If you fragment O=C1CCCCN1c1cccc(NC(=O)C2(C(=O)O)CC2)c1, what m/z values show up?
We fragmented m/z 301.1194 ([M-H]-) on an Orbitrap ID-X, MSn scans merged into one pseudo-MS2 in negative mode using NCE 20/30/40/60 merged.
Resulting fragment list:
41.9984   4 "CNO-"
133.0408   13 "C7H5N2O-"
133.0770   22 "C8H9N2-"
143.0615   5 "C9H7N2-"
171.0927   11 "C11H11N2-"
174.0798   14 "C10H10N2O-"
175.0876   5 "C10H11N2O-"
189.1032   31 "C11H13N2O-"
201.1032   12 "C12H13N2O-"
239.1189   41 "C15H15N2O-"
257.1295   100 "C15H17N2O2-"
301.1196   22 "C16H17N2O4-"
